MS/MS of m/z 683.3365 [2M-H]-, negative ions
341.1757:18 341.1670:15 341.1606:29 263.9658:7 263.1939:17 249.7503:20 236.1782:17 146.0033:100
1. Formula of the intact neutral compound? C15H26N4O3S
2. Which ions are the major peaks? 236.1782 C13H22N3O-; 146.0033 C3H4N3O2S-
3. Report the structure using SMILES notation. NS(=O)(=O)c1cnn(CCC(=O)NCCCC2CCCCC2)c1
4. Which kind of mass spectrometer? Bruker timsTOF Pro 2
5. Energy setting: 60 eV
6. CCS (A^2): 252.1
